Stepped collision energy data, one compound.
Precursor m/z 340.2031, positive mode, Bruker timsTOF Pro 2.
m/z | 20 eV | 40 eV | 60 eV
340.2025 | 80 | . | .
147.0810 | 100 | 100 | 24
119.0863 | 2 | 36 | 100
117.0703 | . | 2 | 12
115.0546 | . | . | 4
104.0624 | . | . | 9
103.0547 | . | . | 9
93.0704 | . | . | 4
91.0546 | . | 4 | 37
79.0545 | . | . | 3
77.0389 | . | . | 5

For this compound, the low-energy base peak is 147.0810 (C10H11O+) and the high-energy base peak is 119.0863 (C9H11+).
Adduct	[M+H]+
Fragments	147.0810 C10H11O+; 119.0863 C9H11+; 117.0703 C9H9+
Formula	C20H25N3O2
Smiles	Cc1cc(C)c(C(=O)NCc2cccc(N3CCOCC3)n2)c(C)c1
